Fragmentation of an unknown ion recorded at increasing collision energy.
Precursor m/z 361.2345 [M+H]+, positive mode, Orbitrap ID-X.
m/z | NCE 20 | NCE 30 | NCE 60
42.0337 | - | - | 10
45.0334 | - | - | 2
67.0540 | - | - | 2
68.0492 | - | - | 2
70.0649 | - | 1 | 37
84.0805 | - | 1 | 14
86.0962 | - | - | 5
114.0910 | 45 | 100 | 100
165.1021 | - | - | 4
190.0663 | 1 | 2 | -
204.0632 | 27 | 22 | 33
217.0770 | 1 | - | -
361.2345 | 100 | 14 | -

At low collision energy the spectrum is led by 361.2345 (C18H29N6O2+); at high energy, 114.0910 (C6H12NO+) takes over.
- Major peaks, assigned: 114.0910 C6H12NO+, 84.0805 C5H10N+, 70.0649 C4H8N+
- What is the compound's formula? C18H28N6O2
- Compound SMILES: Cn1cc(C(=O)Nc2cnn(CCN3CCOCC3)c2)c(C(C)(C)C)n1
